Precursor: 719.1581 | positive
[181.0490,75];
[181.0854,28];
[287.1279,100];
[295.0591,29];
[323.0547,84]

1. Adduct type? [M+H]+
2. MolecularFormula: C36H30O16
3. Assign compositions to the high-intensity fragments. 323.0547 C18H11O6+; 295.0591 C17H11O5+; 181.0854 C10H13O3+; 181.0490 C9H9O4+
4. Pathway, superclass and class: Shikimates and Phenylpropanoids / Lignans / Neolignans
5. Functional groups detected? carboxylic acid; ester; phenol; benzene ring
6. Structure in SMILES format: O=C(C=Cc1ccc(O)c2c1C(C(=O)OC(Cc1ccc(O)c(O)c1)C(=O)O)C(c1ccc(O)c(O)c1)O2)OC(Cc1ccc(O)c(O)c1)C(=O)O
7. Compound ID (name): Salvianolic acid B
8. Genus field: Salvia
9. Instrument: Orbitrap ID-X
10. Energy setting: 20% (normalized)
